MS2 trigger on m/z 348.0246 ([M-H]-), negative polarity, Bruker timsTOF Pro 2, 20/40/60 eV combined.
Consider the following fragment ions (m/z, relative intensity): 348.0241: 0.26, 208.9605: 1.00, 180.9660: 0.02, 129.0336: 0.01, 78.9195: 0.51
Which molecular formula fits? C16H16BrNO3. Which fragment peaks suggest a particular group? 78.9195 = bromide. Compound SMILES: C=CC1OCCC1NC(=O)c1oc2ccc(Br)cc2c1C.
